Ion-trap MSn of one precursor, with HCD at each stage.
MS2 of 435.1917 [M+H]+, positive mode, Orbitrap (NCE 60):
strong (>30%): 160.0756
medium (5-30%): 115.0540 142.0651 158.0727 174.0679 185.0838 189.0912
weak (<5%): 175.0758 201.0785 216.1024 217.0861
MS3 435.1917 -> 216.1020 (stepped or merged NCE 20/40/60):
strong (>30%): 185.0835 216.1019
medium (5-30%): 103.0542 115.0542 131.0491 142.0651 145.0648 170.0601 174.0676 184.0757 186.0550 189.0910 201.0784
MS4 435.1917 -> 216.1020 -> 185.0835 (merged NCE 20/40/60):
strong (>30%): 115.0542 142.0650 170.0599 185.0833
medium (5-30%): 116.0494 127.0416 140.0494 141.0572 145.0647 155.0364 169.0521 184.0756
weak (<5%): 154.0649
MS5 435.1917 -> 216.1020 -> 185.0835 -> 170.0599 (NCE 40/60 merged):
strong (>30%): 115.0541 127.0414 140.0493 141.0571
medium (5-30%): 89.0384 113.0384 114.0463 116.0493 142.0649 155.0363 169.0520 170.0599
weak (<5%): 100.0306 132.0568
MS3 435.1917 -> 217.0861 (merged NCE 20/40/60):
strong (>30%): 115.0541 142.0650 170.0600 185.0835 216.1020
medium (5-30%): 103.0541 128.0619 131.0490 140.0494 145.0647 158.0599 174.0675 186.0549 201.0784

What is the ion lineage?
C25H27N2O5+ -(C12H13NO3)-> C13H14NO2+ -(CH3O)-> C12H11NO+ -(CH3)-> C11H8NO+
C25H27N2O5+ -(C12H14N2O2)-> C13H13O3+
Q: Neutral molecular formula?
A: C25H26N2O5
Q: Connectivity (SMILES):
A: C1Cc2cc(OC)c(OC)cc2C(CC(=O)OC)N1C(=O)c1cc(C)c2ccccc2n1
